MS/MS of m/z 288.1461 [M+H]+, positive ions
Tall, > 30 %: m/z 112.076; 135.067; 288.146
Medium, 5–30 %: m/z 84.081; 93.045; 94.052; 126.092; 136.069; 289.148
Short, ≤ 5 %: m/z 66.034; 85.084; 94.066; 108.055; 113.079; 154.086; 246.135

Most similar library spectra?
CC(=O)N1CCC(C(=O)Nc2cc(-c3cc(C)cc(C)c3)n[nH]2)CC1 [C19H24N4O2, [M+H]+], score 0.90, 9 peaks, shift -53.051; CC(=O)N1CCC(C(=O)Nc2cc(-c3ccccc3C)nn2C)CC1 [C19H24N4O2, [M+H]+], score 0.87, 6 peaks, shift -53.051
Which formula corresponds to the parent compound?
C14H17N5O2
Formula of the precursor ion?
C14H18N5O2+
So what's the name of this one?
1-acetyl-N-{[1,2,4]triazolo[4,3-a]pyridin-3-yl}piperidine-4-carboxamide
Structure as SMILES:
CC(=O)N1CCC(C(=O)Nc2nnc3ccccn23)CC1
Instrument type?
Bruker timsTOF Pro 2
Energy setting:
stepped 20/40/60 eV
CCS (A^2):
160.3
